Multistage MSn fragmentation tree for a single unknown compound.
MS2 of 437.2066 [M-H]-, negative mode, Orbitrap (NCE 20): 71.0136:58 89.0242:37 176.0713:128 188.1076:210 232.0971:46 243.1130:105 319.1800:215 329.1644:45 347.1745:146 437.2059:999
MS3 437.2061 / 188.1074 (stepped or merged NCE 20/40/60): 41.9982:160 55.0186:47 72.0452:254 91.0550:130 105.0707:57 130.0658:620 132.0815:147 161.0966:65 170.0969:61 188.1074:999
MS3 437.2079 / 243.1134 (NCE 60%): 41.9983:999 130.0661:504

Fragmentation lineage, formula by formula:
C25H29N2O5-, minus C13H15NO4 gives C12H14NO-
C25H29N2O5-, minus C11H14O3 gives C14H15N2O2-
{"formula": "C25H30N2O5", "name": "quinapril", "smiles": "CCOC(=O)C(CCc1ccccc1)NC(C)C(=O)N1Cc2ccccc2CC1C(=O)O"}
